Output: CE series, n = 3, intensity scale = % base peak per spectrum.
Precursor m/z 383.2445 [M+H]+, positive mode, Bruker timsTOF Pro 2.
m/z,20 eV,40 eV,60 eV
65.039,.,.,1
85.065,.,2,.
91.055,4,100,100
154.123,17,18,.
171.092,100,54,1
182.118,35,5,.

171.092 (C11H11N2+) is most intense at low collision energy but is overtaken by 91.055 (C7H7+) at high collision energy.
{"formula": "C22H30N4O2", "smiles": "CN(Cc1cnn(Cc2ccccc2)c1)C(=O)C1CCCN1C(=O)C(C)(C)C"}
